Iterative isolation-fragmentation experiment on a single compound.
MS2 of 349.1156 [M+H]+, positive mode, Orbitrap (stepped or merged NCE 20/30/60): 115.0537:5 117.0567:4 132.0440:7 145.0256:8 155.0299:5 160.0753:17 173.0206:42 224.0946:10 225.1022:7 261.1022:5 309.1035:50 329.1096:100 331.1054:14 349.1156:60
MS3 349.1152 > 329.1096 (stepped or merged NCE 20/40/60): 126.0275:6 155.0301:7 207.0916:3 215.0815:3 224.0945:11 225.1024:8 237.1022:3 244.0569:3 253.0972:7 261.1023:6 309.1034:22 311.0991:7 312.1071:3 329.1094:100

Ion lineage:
C18H16F3N2O2+ -(FH)-> C18H15F2N2O2+
1. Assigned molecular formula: C18H15F3N2O2
2. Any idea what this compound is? N-[3-(2-oxopyrrolidin-1-yl)phenyl]-4-(trifluoromethyl)benzamide
3. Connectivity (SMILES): O=C(Nc1cccc(N2CCCC2=O)c1)c1ccc(C(F)(F)F)cc1
